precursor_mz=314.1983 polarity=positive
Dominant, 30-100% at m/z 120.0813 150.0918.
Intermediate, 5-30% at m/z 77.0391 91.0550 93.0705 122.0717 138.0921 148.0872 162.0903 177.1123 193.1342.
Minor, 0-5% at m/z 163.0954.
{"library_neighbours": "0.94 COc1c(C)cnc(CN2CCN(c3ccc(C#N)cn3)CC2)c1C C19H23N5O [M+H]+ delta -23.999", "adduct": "[M+H]+", "candidate_formulas": "C17H23N5O (+2.4 ppm), C15H28N3O2P (-2.8 ppm), C17H31NS2 (+3.9 ppm), C9H27N7O3S (+4.5 ppm), C12H23F4N5 (+6.6 ppm); 16 CHNOPSFCl formulas within 10 ppm", "formula": "C17H23N5O", "groups": "methoxy, tertiary amine, pyridine, piperazine", "name": "2-{4-[(4-methoxy-3,5-dimethylpyridin-2-yl)methyl]piperazin-1-yl}pyrazine", "smiles": "COc1c(C)cnc(CN2CCN(c3cnccn3)CC2)c1C", "instrument": "Bruker timsTOF Pro 2", "collision_energy": "40 eV", "ccs": "180.9"}
